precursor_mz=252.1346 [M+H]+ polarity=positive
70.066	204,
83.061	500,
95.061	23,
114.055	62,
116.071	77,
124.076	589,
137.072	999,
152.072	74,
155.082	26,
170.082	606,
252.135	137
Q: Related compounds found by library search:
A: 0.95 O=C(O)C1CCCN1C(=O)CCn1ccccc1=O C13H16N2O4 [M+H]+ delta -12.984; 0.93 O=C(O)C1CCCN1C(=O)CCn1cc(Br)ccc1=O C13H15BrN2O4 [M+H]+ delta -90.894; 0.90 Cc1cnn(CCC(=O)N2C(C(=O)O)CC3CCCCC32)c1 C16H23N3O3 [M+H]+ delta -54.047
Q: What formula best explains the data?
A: C12H17N3O3
Q: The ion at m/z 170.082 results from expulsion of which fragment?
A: C4H6N2
Q: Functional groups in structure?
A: carboxylic acid, amide, pyrrolidine, pyrazole
Q: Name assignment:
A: 1-[3-(4-methyl-1H-pyrazol-1-yl)propanoyl]pyrrolidine-2-carboxylic acid
Q: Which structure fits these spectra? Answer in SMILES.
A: Cc1cnn(CCC(=O)N2CCCC2C(=O)O)c1
Q: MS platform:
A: Bruker timsTOF Pro 2
Q: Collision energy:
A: 20/40/60 eV combined
Q: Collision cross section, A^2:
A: 154.8
